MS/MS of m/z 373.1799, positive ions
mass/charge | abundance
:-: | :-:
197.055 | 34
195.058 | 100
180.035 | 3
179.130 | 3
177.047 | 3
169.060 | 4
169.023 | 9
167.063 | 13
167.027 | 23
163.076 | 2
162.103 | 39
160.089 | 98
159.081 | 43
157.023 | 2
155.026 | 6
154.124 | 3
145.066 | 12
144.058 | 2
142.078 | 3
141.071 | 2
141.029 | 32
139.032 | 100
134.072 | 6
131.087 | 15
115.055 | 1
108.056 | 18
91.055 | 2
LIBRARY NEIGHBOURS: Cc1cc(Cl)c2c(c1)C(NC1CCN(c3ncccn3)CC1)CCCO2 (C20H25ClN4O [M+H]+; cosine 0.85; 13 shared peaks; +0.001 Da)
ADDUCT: [M+H]+
NEUTRAL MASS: 372.1717
FORMULA: C20H25ClN4O
RDBE: 10
SMILES: Cc1cc(Cl)cc2c1OCCCC2NC1CCN(c2ncccn2)CC1
INSTRUMENT: Bruker timsTOF Pro 2
COLLISION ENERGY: 40 eV
CCS: 189.1
